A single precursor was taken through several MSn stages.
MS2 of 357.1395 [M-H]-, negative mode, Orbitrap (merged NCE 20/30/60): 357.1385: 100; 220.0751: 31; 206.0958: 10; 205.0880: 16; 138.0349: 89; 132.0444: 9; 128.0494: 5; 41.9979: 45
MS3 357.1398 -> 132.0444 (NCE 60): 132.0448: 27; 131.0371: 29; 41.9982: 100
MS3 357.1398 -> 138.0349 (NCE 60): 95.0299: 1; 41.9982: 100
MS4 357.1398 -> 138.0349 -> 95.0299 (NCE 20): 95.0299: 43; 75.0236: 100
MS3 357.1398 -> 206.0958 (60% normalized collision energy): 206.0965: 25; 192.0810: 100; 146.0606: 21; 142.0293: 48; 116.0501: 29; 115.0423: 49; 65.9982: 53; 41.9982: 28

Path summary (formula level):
C23H18FN2O- -(C13H14FNO)-> C10H4N-
Q: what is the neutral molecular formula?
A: C23H19FN2O
Q: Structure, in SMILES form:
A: C(CNC(=O)c1ccc(F)cc1)(c1ccccc1)c1c[nH]c2ccccc12
Q: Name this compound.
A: 4-fluoro-N-[2-(1H-indol-3-yl)-2-phenylethyl]benzamide
